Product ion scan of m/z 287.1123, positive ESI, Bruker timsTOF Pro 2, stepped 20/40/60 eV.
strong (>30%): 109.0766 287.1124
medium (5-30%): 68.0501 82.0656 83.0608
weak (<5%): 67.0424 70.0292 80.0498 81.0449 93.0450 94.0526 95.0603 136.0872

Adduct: [M+H]+
Formula: C12H13F3N4O
Smiles: CC(c1cnn(C)c1)c1nc(C2(C(F)(F)F)CC2)no1
